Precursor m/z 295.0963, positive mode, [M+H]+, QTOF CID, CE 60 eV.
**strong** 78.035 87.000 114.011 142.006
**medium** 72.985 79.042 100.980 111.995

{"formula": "C13H15ClN4O2", "smiles": "Cc1noc(C2CCN(C(=O)c3cc(Cl)cn3C)C2)n1"}
